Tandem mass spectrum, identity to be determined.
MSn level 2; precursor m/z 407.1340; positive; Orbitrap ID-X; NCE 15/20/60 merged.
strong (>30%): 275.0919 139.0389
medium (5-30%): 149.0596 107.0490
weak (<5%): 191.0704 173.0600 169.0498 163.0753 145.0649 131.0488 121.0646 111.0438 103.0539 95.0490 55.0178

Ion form [M+H]+; neutral M computed as 407.1340 - 1.0073 = 406.1267.
5 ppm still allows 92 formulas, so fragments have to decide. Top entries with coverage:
C15H19N8O4P +0.1 ppm, 100%
C16H18F4N4O4 +0.8 ppm, 100%
C20H22O9 +0.8 ppm, 100%
C21H26O4S2 -1.3 ppm, 100%
Result: C20H22O9 (+0.8 ppm, RDBE 10). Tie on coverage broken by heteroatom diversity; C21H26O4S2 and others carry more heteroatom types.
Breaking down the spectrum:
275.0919 C15H15O5+, loss of an anhydropentose (C5H8O4)
149.0596 C9H9O2+, loss of C11H14O7
139.0389 C7H7O3+, loss of C13H16O6
121.0646 C8H9O+, loss of C12H14O8
107.0490 C7H7O+, loss of C13H16O8; hydroxybenzyl
Hit: 3,5-Dihydroxy-2-(4-hydroxyphenyl)-3,4-dihydro-2H-chromen-7-yl pentofuranoside, C20H22O9, c1cc(C2Oc3cc(OC4OC(CO)C(O)C4O)cc(O)c3CC2O)ccc1O
